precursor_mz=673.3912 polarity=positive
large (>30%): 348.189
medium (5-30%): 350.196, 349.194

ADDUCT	[2M+Na]+
FORMULA	C16H27N3O4
INSTRUMENT	Bruker timsTOF Pro 2
COLLISION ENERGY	20 eV
CCS	251.2
